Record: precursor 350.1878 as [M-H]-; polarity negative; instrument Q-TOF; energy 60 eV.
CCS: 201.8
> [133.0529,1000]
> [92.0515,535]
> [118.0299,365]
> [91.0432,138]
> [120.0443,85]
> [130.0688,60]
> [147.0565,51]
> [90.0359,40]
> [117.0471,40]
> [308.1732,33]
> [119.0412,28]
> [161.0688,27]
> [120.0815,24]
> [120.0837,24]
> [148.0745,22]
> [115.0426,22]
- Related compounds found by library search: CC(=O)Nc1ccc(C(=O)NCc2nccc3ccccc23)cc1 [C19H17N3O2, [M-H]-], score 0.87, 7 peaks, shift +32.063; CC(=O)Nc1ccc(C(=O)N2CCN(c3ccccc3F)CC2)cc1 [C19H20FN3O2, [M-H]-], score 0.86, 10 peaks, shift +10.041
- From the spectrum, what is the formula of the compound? C21H25N3O2
- Give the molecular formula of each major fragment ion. 147.0565 C8H7N2O-, 133.0529 C8H7NO-, 120.0443 C7H6NO-, 118.0299 C7H4NO-, 117.0471 C7H5N2-, 92.0515 C6H6N-, 91.0432 C6H5N-, 90.0359 C6H4N-
- What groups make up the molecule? amide; aniline nitrogen; benzene ring; piperazine
- Structure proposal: CC(=O)Nc1ccc(C(=O)N2CCN(c3cccc(C)c3C)CC2)cc1
- Name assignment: N-{4-[4-(2,3-dimethylphenyl)piperazine-1-carbonyl]phenyl}acetamide
